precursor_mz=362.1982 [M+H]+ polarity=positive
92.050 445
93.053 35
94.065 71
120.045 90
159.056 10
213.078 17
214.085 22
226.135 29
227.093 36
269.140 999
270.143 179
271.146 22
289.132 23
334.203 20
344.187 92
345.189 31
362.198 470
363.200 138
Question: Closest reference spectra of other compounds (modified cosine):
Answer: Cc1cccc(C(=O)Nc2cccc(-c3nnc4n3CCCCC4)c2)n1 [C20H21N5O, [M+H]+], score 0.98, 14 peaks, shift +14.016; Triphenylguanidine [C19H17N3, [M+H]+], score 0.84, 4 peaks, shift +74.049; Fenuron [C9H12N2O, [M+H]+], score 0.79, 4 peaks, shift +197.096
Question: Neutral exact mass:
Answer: 361.1903
Question: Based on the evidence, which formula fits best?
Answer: C21H23N5O
Question: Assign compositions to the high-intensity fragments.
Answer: 344.187 C21H22N5+, 269.140 C15H17N4O+, 120.045 C7H6NO+, 94.065 C6H8N+, 92.050 C6H6N+
Question: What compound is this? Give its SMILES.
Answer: Cc1cccc(C(=O)Nc2cc(-c3nnc4n3CCCCC4)ccc2C)n1
Question: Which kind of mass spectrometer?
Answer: Bruker timsTOF Pro 2
Question: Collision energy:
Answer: 40 eV
Question: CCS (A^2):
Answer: 193.7
